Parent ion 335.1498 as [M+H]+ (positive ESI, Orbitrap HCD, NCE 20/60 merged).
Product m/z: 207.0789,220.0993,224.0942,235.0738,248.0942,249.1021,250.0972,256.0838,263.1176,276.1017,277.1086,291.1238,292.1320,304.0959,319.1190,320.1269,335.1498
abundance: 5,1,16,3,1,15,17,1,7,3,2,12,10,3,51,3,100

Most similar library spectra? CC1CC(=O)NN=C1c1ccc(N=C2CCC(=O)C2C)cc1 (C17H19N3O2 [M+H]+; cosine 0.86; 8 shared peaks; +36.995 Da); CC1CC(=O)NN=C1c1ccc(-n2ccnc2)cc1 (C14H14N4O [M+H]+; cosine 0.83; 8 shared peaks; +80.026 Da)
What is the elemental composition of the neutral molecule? C19H18N4O2
Annotated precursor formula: C19H19N4O2+
Identify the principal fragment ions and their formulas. 319.1190 C18H15N4O2+, 304.0959 C17H12N4O2+, 291.1238 C17H15N4O+, 263.1176 C17H15N2O+, 250.0972 C15H12N3O+, 224.0942 C14H12N2O+, 207.0789 C13H9N3+
Anyone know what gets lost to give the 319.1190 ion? CH4
Chemical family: Benzimidazoles / Phenylbenzimidazoles
Structure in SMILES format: COc1ccc(-c2nc3ccc(C4=NNC(=O)CC4C)cc3[nH]2)cc1
What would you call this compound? pimobendan
